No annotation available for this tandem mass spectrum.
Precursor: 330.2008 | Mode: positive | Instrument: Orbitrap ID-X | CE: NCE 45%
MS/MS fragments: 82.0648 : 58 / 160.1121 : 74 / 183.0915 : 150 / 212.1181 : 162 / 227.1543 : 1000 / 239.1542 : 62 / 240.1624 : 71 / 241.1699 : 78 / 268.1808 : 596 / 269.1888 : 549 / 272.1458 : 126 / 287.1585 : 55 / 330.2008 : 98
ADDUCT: [M+H]+
PRECURSOR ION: C19H28N3S+
FORMULA: C19H27N3S
SMILES: CCSC1=NC2(CCNCC2)N=C1c1ccc(C(C)(C)C)cc1
